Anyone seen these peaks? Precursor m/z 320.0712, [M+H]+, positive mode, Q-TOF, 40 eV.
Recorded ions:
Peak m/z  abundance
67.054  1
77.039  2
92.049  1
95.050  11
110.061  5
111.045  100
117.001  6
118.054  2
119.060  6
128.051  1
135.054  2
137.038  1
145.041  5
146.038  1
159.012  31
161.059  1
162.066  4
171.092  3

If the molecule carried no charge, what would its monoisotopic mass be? 319.0627. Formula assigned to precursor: C14H14N3O4S+. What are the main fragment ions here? 159.012 C6H7O3S+, 117.001 C4H5O2S+, 95.050 C6H7O+. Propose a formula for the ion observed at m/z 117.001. C4H5O2S+. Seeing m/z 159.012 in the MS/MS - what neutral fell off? C8H7N3O. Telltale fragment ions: 77.039 = phenyl. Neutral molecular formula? C14H13N3O4S. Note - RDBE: 10. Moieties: sulfonamide; benzene ring; furan. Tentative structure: Cc1cc(S(=O)(=O)Nc2nnc(-c3ccccc3)o2)c(C)o1.
